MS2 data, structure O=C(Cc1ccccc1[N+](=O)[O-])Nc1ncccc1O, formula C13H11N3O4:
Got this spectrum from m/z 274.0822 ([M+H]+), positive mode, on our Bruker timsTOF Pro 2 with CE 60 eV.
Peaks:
65.0388 / 4%, 66.0344 / 12% = C4H4N+, 76.0312 / 2% = C6H4+, 77.0389 / 21% = C6H5+, 78.0467 / 100% = C6H6+, 81.0450 / 2% = C4H5N2+, 82.0522 / 5% = C4H6N2+, 84.0448 / 4%, 92.0497 / 5% = C6H6N+, 93.0453 / 45% = C5H5N2+, 94.0294 / 65% = C5H4NO+, 105.0337 / 4% = C7H5O+, 110.0485 / 3% = C5H6N2O+, 111.0560 / 82% = C5H7N2O+, 136.0404 / 7% = C7H6NO2+, 137.0350 / 3% = C6H5N2O2+
CCS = 158.3
